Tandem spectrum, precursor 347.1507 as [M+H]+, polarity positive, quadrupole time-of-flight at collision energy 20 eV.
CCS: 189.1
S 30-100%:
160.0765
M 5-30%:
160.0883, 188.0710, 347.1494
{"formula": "C20H18N4O2", "fragments": "188.0710 C11H10NO2+, 160.0883 C9H10N3+, 160.0765 C10H10NO+", "smiles": "COc1cccc2[nH]cc(CC(=O)Nc3cccc(-c4cn[nH]c4)c3)c12", "name": "2-(4-methoxy-1H-indol-3-yl)-N-[3-(1H-pyrazol-4-yl)phenyl]acetamide"}
